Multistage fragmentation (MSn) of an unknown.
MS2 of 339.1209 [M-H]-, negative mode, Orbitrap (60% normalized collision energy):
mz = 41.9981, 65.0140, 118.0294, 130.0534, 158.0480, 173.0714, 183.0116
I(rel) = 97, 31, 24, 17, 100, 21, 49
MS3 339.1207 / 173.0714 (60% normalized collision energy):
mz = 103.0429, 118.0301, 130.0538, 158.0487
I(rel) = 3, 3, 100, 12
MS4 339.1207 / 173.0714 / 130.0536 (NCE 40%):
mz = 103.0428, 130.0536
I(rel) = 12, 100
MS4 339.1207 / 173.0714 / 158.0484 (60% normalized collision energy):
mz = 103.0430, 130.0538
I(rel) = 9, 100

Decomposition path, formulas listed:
C16H15N6O3-, minus C6H6N4O2 gives C10H9N2O-, minus C2H3O gives C8H6N2-
C16H15N6O3-, minus C6H6N4O2 gives C10H9N2O-, minus CH3 gives C9H6N2O-
1. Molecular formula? C16H16N6O3
2. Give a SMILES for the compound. COc1cccc(-c2cc(C(=O)Nc3cnn(CC(N)=O)c3)[nH]n2)c1
